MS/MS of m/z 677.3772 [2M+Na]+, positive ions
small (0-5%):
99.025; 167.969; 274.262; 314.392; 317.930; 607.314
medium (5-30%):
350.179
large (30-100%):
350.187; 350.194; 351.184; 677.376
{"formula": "C19H25N3O2", "precursor_ion": "C38H50N6NaO4+", "smiles": "CC1OCCCC1C(=O)Nc1cc(-c2ccccc2)nn1C(C)C", "instrument": "Bruker timsTOF Pro 2", "collision_energy": "20 eV", "ccs": "267.4"}
